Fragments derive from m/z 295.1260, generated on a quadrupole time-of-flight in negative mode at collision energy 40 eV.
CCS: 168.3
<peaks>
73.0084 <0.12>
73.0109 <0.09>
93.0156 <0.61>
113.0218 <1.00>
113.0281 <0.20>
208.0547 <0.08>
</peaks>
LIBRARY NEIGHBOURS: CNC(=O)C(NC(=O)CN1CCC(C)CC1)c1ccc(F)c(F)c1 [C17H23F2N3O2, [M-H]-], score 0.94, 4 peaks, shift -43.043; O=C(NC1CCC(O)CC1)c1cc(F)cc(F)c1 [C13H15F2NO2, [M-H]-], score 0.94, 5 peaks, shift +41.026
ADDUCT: [M-H]-
FORMULA: C15H18F2N2O2
PRECURSOR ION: C15H17F2N2O2-
SMILES: O=C(NC(c1cc(F)ccc1F)C1CC1)N1CCOCC1
